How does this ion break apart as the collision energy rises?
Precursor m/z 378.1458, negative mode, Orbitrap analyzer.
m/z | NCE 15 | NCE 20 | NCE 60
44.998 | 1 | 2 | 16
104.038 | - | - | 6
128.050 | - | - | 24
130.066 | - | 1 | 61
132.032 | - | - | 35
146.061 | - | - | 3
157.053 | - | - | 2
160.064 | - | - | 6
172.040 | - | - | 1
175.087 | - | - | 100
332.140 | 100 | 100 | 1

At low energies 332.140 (C20H18N3O2-) dominates the spectrum; 175.087 (C10H11N2O-) does so at high energies.
Q: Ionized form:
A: [M+HCOO]-
Q: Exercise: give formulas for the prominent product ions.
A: 332.140 C20H18N3O2-; 175.087 C10H11N2O-; 132.032 C7H4N2O-; 130.066 C9H8N-; 128.050 C9H6N-
Q: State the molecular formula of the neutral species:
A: C20H19N3O2
Q: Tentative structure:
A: c1(NC(=O)Cc2c[nH]c3ccccc23)ccc2oc(C(C)C)nc2c1
